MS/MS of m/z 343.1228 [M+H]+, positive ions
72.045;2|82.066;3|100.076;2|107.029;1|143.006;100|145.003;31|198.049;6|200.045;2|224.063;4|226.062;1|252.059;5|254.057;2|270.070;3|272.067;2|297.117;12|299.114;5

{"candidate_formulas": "C17H24ClO3P (+1.1 ppm), C16H20ClFN2O3 (+2.6 ppm), C14H22N4O2S2 (-8.5 ppm); 78 CHNOPSFCl formulas within 10 ppm", "formula": "C16H20ClFN2O3", "smiles": "CN(C)C(=O)C1CCC(C(=O)O)N(Cc2ccc(Cl)cc2F)C1", "name": "1-[(4-chloro-2-fluorophenyl)methyl]-5-(dimethylcarbamoyl)piperidine-2-carboxylic acid", "instrument": "Bruker timsTOF Pro 2", "collision_energy": "40 eV", "ccs": "175.2"}
